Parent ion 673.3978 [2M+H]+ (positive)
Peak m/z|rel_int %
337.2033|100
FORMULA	C20H24N4O
INSTRUMENT	Bruker timsTOF Pro 2
COLLISION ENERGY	20 eV
CCS	261.0
